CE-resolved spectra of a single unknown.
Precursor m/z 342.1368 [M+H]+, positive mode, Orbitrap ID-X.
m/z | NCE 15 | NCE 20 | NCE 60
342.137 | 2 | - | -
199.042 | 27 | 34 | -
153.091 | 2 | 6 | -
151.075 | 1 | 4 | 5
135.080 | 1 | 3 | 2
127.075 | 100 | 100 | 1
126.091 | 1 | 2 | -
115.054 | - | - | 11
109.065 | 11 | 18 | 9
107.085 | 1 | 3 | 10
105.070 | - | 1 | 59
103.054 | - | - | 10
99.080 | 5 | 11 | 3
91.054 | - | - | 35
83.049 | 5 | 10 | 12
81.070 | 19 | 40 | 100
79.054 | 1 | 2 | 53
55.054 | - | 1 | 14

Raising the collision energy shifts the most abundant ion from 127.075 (C7H11O2+) to 81.070 (C6H9+).
Which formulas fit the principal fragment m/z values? 199.042 C9H11O3S+, 127.075 C7H11O2+, 115.054 C9H7+, 109.065 C7H9O+, 107.085 C8H11+, 105.070 C8H9+, 103.054 C8H7+, 99.080 C6H11O+
Anyone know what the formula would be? C16H23NO5S
Structure, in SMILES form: COc1ccc(S(=O)(=O)NC(=O)C2CCCOCC2)c(C)c1C
